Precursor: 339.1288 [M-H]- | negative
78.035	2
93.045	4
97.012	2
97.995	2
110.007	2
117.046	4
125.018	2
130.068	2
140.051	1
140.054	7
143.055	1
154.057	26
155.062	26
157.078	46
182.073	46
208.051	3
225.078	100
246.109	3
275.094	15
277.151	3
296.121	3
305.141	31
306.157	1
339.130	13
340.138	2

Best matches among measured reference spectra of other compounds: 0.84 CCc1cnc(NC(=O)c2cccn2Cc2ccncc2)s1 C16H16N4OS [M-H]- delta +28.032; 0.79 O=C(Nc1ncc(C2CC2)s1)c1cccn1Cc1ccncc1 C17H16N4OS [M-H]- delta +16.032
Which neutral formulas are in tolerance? C18H20N4OS (+0.9 ppm), C17H22ClFN2O2 (+2.0 ppm), C12H23Cl2FN6 (+4.6 ppm), C11H17FN10S (+5.4 ppm), C13H18ClFN8 (+9.9 ppm); 61 CHNOPSFCl formulas within 10 ppm
From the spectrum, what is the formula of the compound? C18H20N4OS
Which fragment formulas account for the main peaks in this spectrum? 246.109 C13H16N3S-; 182.073 C11H8N3-; 157.078 C10H9N2-; 155.062 C10H7N2-; 154.057 C7H10N2S-; 140.054 C7H10NS-; 93.045 C5H5N2-
What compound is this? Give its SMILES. CCC(C)c1csc(NC(=O)c2cccn2Cc2ccncc2)n1
Instrument: Bruker timsTOF Pro 2
Collision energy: 40 eV
CCS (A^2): 184.5
